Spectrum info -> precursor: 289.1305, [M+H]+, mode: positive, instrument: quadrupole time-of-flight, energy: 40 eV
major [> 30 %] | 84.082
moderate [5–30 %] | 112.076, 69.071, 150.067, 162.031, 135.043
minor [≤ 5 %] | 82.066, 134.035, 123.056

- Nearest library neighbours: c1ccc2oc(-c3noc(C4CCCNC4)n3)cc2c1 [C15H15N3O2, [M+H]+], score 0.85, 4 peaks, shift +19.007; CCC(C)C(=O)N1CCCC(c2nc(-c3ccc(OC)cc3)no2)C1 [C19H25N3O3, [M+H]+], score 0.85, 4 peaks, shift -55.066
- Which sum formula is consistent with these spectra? C14H16N4O3
- Fragmentation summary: 162.031 C7H4N3O2+; 150.067 C7H8N3O+; 112.076 C6H10NO+; 84.082 C5H10N+; 69.071 C5H9+
- Neutral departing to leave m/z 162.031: C7H13NO
- Sum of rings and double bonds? 9
- Can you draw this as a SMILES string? COc1ncccc1-c1noc(C2(C)CCCNC2=O)n1
- Identity: 3-[3-(2-methoxypyridin-3-yl)-1,2,4-oxadiazol-5-yl]-3-methylpiperidin-2-one
